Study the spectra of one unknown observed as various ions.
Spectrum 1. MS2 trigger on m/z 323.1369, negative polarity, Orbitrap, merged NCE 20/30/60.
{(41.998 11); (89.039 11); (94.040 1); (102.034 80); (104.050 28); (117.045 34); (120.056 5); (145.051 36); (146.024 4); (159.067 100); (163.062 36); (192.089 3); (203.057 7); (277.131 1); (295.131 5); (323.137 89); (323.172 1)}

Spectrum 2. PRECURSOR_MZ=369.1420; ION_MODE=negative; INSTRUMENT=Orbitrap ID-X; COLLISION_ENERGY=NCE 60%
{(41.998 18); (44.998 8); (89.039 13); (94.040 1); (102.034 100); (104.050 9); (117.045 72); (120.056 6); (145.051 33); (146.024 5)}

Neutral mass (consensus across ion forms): 324.1442 from 323.1369 as [M-H]-; 324.1438 from 369.1420 as [M+HCOO]-
1. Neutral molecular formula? C15H16N8O
2. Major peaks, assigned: from the [M-H]- precursor, 163.062 C7H7N4O-; 159.067 C8H7N4-; 145.051 C7H5N4-; 120.056 C6H6N3-; 41.998 CNO-
3. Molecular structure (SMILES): O=C(Cn1nnc(-c2ccccc2)n1)NC1CCc2ncnn2C1
